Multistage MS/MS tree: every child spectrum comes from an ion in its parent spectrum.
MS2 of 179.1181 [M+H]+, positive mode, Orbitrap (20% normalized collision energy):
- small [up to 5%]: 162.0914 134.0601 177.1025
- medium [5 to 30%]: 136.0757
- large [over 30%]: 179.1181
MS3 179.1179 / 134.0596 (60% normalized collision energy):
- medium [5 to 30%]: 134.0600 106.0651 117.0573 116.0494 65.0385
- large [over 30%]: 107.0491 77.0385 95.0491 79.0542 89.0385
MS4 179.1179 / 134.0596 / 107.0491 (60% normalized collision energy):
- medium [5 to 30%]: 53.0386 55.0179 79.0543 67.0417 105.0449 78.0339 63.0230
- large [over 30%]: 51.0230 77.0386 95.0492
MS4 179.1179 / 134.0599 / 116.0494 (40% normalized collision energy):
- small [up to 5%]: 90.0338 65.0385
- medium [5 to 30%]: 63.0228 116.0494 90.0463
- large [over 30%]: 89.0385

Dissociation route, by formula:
C10H15N2O+, minus C2H7N gives C8H8NO+, minus CHN gives C7H7O+
C10H15N2O+, minus C2H7N gives C8H8NO+, minus H2O gives C8H6N+
- Determine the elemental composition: C10H14N2O
- Enter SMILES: C1CNCCN1c1ccc(O)cc1
- Name: 1-(4-Hydroxyphenyl)piperazine
